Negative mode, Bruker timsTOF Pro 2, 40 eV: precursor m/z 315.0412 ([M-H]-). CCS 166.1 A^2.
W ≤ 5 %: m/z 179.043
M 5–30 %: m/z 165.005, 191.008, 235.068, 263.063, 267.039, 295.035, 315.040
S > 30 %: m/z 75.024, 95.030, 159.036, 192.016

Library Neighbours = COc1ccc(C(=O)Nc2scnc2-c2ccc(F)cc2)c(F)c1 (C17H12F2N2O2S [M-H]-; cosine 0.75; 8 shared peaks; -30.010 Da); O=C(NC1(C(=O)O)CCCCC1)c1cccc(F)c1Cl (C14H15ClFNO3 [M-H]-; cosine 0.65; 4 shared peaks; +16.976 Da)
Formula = C16H10F2N2OS
Fragments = 295.035 C16H8FN2OS-, 267.039 C15H8FN2S-, 192.016 C9H5FN2S-, 191.008 C9H4FN2S-, 95.030 C6H4F-, 75.024 C6H3-
Smiles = c1ccc(C(=O)Nc2scnc2-c2ccc(F)cc2)c(F)c1
Name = 2-fluoro-N-[4-(4-fluorophenyl)-1,3-thiazol-5-yl]benzamide
